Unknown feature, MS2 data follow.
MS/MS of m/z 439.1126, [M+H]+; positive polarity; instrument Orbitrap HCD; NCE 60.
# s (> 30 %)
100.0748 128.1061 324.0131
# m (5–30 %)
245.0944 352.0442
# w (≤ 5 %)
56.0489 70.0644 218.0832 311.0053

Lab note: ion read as [M+H]+, so M = 439.1126 - 1.0073 = 438.1053 Da.
Allowing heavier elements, C22H23BrN4O fits at -0.5 ppm (RDBE 13).
Working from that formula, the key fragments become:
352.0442 C18H15BrN3+, loss of morpholine (C4H9NO)
324.0131 C16H11BrN3+, loss of C6H13NO
Compound: Brc1ccc(-c2cn3c4ccccc4nc3n2CCCN2CCOCC2)cc1; Formula: C22H23BrN4O
